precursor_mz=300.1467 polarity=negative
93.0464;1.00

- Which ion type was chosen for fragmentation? [M-H]-
- Deduce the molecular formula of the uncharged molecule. C15H19N5O2
- Does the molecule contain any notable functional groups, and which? amide
- Compound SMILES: c1cc(C(=O)NC2CCC(Cc3nnc(C)o3)C2)c(C)nn1
- What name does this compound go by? 3-methyl-N-[(1S,3R)-3-[(5-methyl-1,3,4-oxadiazol-2-yl)methyl]cyclopentyl]pyridazine-4-carboxamide
- MS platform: Bruker timsTOF Pro 2
- Energy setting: 60 eV
- CCS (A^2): 176.0
